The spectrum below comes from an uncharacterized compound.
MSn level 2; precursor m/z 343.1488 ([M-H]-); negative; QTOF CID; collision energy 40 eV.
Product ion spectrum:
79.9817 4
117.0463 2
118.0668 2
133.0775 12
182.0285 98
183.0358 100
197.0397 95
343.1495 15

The [M-H]- assignment implies a neutral mass of 343.1488 + 1.0073 = 344.1561 Da.
Elemental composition C19H24N2O2S (+0.7 ppm, RDBE 9), picked from 63 formulas within 10 ppm.
Given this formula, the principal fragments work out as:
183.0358 C8H9NO2S-, loss of C11H14N
182.0285 C8H8NO2S-, loss of C11H15N
79.9817 H2NO2S-, loss of C19H21N
Q: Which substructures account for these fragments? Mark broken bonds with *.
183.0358 *C(C)c1cccc(S(N)(=O)=O)c1
182.0285 *C(C)c1cccc(S(N)(=O)=O)c1
79.9817 *S(N)(=O)=O
This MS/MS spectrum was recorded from CC(c1cccc(S(N)(=O)=O)c1)N(C)Cc1ccccc1C1CC1, which has the formula C19H24N2O2S.
